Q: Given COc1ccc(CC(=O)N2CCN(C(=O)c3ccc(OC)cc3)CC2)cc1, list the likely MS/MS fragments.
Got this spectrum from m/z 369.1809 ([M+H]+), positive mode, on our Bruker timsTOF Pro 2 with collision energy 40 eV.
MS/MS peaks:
strong (>30%): 135.045
medium (5-30%): 121.065 107.049
weak (<5%): 77.039
Ion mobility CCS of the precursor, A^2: 191.0
